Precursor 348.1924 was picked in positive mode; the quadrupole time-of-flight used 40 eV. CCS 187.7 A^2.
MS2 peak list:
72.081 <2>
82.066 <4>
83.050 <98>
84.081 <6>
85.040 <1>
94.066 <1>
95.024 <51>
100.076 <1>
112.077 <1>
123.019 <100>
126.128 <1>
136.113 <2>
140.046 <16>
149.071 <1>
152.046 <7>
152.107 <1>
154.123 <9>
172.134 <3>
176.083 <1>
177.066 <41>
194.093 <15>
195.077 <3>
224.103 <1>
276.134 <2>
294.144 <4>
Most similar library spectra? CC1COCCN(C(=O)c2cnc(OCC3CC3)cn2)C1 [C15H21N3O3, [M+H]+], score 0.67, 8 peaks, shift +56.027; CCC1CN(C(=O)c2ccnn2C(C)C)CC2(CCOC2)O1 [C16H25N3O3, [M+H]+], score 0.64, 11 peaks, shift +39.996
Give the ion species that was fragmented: [M+H]+
So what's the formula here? C18H25N3O4
What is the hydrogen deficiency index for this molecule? 8
Anyone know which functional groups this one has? amide; morpholine
2D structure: CCC1CN(C(=O)c2cnc(OCC3CC3)cn2)CC2(CCOC2)O1
Name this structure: 9-[5-(cyclopropylmethoxy)pyrazine-2-carbonyl]-7-ethyl-2,6-dioxa-9-azaspiro[4.5]decane
